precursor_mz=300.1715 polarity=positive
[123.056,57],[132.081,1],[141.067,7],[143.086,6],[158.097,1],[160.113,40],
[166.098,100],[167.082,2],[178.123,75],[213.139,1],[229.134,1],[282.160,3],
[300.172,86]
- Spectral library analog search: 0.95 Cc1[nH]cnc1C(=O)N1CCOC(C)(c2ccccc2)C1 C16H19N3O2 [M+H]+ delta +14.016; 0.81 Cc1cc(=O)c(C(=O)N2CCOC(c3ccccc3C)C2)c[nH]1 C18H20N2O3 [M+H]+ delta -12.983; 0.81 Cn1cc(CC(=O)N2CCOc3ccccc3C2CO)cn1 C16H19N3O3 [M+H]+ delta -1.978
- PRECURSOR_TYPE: [M+H]+
- Formula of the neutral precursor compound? C17H21N3O2
- Predicted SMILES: CCc1nc[nH]c1C(=O)N1CCOC(C)(c2ccccc2)C1
- MS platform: Bruker timsTOF Pro 2
- CE: 20 eV
- Collision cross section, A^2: 169.5
